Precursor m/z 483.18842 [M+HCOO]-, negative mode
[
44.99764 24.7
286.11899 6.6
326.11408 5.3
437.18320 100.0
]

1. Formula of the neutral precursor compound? C23H26N4O5
2. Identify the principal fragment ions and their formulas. 437.18320 C23H25N4O5-; 326.11408 C17H16N3O4-; 286.11899 C15H16N3O3-
3. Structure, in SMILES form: O=C(CCn1c(=O)c2ccccc2n(CC(=O)NC2CCCC2)c1=O)NCc1ccco1
4. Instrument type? Orbitrap ID-X
5. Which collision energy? 15% (normalized)
